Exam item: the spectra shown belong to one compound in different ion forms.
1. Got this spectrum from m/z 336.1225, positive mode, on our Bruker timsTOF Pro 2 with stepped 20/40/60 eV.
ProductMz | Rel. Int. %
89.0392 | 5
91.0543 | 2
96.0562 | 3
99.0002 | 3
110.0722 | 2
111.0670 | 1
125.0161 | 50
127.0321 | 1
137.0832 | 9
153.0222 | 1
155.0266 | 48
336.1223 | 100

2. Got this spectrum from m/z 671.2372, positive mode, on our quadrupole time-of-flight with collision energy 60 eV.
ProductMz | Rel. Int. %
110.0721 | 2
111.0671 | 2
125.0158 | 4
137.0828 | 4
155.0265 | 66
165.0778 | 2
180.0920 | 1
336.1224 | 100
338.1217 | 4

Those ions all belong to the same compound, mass 335.1152 from 336.1225 as [M+H]+; 335.1150 from 671.2372 as [2M+H]+.
{"formula": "C15H18ClN5O2", "fragments": "from the [M+H]+ precursor, 155.0266 C8H8ClO+, 125.0161 C7H6Cl+, 99.0002 C5H4Cl+, 89.0392 C7H5+", "smiles": "N1Cc2nnc(C)n2CC1C(=O)NCc1ccc(Cl)cc1OC"}
